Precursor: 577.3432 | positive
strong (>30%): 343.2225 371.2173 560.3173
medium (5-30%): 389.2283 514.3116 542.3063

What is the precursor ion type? [M+NH4]+. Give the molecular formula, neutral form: C26H45N3O10. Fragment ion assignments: 560.3173 C26H46N3O10+, 542.3063 C26H44N3O9+, 514.3116 C25H44N3O8+, 389.2283 C18H33N2O7+, 371.2173 C18H31N2O6+, 343.2225 C17H31N2O5+. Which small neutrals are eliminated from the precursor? H3N (ammonia from the adduct) to 560.3173. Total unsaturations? 6. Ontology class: Depsipeptides. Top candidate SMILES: CC(O)C(=O)NC(C(=O)OC(C(=O)NC(C(=O)OC(C)C(=O)NC(C(=O)O)C(C)C)C(C)C)C(C)C)C(C)C. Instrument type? Orbitrap ID-X. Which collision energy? NCE 15%.
